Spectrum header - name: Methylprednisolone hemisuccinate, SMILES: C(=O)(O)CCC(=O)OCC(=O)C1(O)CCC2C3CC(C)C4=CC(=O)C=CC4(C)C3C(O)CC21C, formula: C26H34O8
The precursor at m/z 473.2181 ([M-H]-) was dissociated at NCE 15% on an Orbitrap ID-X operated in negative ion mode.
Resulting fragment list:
peak_mz:
343.190 373.201 473.216 341.175
abundance:
100 8 2 2
ion:
[C21H27O4-] [C22H29O5-] [C26H33O8-] [C21H25O4-]
